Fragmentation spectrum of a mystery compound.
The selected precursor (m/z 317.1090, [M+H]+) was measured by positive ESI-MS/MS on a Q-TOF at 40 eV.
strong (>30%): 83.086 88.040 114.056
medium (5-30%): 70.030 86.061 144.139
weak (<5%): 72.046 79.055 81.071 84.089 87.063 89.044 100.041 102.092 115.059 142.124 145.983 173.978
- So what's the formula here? C14H21ClN2O2S
- Best-matching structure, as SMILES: Cc1csc(Cl)c1NC(=O)N1CCOCC1CC(C)C
